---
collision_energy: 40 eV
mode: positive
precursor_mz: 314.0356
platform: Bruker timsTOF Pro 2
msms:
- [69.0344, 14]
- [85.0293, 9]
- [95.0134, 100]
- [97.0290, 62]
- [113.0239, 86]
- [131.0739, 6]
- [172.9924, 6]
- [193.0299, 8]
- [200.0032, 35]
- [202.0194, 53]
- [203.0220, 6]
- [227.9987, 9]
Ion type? [M+H]+. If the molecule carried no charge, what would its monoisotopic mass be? 313.0272. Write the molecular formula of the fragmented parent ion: C14H14Cl2NO3+. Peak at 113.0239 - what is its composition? C5H5O3+. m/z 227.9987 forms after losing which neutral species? C4H6O2. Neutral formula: C14H13Cl2NO3. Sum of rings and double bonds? 8. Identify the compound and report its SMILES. O=C(O)C1(C(=O)N2CCc3cc(Cl)cc(Cl)c3C2)CC1.
